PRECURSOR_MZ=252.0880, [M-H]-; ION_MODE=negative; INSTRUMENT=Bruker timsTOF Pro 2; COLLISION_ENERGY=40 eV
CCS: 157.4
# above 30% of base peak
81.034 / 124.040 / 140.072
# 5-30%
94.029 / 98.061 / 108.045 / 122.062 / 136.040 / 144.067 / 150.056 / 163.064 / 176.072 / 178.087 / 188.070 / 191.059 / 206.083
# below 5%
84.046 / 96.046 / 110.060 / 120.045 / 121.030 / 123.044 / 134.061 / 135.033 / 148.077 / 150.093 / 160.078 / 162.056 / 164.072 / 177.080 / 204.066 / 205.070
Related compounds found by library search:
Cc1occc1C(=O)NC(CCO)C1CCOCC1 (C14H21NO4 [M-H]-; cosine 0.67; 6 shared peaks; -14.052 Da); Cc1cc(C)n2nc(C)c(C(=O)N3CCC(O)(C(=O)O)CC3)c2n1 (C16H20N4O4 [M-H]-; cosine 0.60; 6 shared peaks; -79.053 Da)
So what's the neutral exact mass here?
253.0950
Formula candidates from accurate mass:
C8H11F4N5 (+0.9 ppm), C12H15NO5 (+1.0 ppm), C10H20FNOS2 (-6.9 ppm), C10H12FN5O2 (-8.8 ppm); 10 CHNOPSFCl formulas within 10 ppm
MolecularFormula:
C12H15NO5
Major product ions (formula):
206.083 C11H12NO3-, 191.059 C10H9NO3-, 140.072 C7H10NO2-, 136.040 C7H6NO2-, 124.040 C6H6NO2-, 122.062 C7H8NO-, 108.045 C6H6NO-, 81.034 C5H5O-
Proposed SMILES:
Cc1occc1C(=O)N1CCCC(O)(C(=O)O)C1
